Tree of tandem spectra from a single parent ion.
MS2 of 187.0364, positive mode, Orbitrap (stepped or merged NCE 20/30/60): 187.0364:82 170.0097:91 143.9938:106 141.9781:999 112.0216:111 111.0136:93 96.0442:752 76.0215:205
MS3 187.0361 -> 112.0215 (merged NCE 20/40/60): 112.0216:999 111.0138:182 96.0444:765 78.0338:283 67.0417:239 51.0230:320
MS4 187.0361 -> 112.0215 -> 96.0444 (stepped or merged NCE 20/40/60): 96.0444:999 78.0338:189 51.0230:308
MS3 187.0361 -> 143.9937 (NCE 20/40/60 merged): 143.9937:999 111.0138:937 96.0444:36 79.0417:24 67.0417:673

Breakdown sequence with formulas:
C7H11N2S2+ -(C2H5NS)-> C5H6NS+
C7H11N2S2+ -(C2H5N)-> C5H6NS2+
Adduct	[M+H]+
Formula	C7H10N2S2
Smiles	NCCSSc1ccccn1
